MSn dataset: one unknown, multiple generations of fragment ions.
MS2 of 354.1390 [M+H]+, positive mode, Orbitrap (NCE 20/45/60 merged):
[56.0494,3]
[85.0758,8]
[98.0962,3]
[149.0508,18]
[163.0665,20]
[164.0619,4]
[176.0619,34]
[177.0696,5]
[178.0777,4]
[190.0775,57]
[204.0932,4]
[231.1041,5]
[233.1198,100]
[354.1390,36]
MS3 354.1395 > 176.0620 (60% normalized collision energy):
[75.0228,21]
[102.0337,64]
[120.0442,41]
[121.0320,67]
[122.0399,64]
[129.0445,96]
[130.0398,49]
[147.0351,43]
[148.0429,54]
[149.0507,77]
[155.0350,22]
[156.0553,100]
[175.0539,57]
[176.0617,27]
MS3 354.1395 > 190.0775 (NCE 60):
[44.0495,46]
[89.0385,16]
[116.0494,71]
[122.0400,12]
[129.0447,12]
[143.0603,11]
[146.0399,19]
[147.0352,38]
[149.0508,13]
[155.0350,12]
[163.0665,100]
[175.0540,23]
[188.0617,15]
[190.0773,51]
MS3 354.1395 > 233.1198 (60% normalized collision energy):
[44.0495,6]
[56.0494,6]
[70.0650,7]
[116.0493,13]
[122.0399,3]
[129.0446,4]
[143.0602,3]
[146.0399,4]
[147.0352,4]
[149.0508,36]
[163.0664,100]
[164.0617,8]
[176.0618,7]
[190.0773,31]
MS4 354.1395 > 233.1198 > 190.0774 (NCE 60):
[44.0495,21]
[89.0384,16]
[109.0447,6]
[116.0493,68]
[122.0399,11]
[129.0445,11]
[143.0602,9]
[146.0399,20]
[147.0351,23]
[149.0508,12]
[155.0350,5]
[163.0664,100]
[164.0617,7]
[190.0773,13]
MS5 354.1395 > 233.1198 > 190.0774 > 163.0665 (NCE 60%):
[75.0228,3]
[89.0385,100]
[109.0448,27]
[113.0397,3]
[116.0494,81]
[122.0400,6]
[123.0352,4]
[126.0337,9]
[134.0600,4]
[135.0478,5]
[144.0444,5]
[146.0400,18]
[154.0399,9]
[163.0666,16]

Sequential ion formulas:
C15H21FN5O2S+ -(C6H14N2O2S)-> C9H7FN3+
C15H21FN5O2S+ -(C5H12N2O2S)-> C10H9FN3+
C15H21FN5O2S+ -(C3H7NO2S)-> C12H14FN4+ -(C2H5N)-> C10H9FN3+ -(CHN)-> C9H8FN2+
1. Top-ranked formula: C15H20FN5O2S
2. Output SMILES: CC(C)NS(=O)(=O)N1CCN(c2ncnc3c(F)cccc23)CC1
